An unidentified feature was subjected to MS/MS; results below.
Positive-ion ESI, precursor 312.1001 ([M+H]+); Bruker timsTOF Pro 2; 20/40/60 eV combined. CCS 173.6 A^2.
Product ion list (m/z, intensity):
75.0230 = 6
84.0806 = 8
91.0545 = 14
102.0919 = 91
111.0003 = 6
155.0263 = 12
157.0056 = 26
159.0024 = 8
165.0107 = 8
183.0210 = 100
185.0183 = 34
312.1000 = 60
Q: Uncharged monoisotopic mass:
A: 311.0924
Q: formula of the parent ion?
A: C15H19ClNO4+
Q: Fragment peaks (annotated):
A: 183.0210 C9H8ClO2+, 157.0056 C7H6ClO2+, 155.0263 C8H8ClO+, 102.0919 C5H12NO+, 91.0545 C7H7+
Q: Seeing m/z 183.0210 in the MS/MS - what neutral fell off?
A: C6H11NO2
Q: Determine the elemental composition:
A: C15H18ClNO4
Q: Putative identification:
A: 2-(8-chloro-2,3-dihydro-1,4-benzodioxin-6-yl)-1-(2-methylmorpholin-4-yl)ethan-1-one
Q: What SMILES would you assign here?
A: C(C(=O)N1CCOC(C)C1)c1cc(Cl)c2c(c1)OCCO2
